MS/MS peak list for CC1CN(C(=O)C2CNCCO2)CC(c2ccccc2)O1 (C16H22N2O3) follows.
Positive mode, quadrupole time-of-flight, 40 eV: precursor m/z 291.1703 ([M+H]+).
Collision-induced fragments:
{86.060, 1.00} / {91.055, 0.05} / {105.070, 0.14} / {117.070, 0.03} / {118.066, 0.08} / {128.062, 0.04} / {130.066, 0.04} / {132.081, 0.03} / {143.086, 0.05} / {160.112, 0.44}
{178.123, 0.23} / {190.123, 0.04}
